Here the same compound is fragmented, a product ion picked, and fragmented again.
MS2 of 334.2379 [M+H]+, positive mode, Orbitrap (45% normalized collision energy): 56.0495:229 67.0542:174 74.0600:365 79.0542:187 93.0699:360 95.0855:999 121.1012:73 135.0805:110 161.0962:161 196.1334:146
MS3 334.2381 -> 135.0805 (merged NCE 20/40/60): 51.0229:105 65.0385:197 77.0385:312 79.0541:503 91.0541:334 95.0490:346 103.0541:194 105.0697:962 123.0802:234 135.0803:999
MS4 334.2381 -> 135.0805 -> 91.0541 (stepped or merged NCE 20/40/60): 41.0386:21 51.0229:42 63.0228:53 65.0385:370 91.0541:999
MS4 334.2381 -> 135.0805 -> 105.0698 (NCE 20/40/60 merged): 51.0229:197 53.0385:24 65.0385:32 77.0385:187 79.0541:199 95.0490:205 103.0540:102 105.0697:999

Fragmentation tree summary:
C20H32NO3+ -(C11H21NO2)-> C9H11O+ -(C2H4O)-> C7H7+
C20H32NO3+ -(C11H21NO2)-> C9H11O+ -(CH2O)-> C8H9+
1. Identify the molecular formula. C20H31NO3
2. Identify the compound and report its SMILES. Cc1cccc(C)c1OCC(O)CNC1CCCC12CCOCC2
